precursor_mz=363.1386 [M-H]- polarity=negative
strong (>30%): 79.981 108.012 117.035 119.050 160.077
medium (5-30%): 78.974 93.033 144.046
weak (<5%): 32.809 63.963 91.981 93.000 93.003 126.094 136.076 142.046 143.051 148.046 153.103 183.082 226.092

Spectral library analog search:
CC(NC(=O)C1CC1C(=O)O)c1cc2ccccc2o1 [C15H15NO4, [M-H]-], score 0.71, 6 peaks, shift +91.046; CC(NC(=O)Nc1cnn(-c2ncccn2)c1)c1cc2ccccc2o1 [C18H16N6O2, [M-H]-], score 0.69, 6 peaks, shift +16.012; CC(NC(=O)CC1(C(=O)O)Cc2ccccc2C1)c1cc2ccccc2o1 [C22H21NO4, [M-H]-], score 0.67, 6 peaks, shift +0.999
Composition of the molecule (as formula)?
C18H24N2O4S
Assign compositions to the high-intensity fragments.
160.077 C10H10NO-; 119.050 C8H7O-; 117.035 C8H5O-; 108.012 C2H6NO2S-; 79.981 H2NO2S-
What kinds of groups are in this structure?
amide; sulfonamide; benzene ring; piperidine; furan
Structure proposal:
CC(NC(=O)C1CCN(S(=O)(=O)CC)CC1)c1cc2ccccc2o1
Which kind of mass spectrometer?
Bruker timsTOF Pro 2
Which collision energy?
60 eV
Collision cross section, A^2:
202.7
